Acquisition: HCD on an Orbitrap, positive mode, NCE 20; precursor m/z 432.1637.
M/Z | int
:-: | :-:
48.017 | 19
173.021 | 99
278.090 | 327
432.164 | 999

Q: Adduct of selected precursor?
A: [M+H]+
Q: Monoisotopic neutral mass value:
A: 431.1569
Q: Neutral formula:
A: C21H20F3N5O2
Q: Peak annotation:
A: 278.090 C14H11F3N3+, 173.021 C8H4F3O+
Q: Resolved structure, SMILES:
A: n1(-c2nc(=O)cc(C(C)C)[nH]2)nc(C2CC2)cc1NC(=O)c1ccccc1C(F)(F)F
